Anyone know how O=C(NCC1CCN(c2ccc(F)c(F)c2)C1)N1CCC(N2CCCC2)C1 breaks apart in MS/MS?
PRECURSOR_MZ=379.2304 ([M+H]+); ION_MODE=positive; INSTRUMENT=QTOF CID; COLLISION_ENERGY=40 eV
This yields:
abundant | 239.0993 [C12H13F2N2O+] 141.1393 [C8H17N2+] 194.0782 [C11H10F2N+] 113.1079 [C6H13N2+]
less abundant | 139.0874 [C7H11N2O+] 196.0940 [C11H12F2N+] 167.1188 [C9H15N2O+] 124.1128 [C8H14N+]
low abundance | 96.0813 [C6H10N+] 168.0626 [C9H8F2N+] 142.0472 [C7H6F2N+]
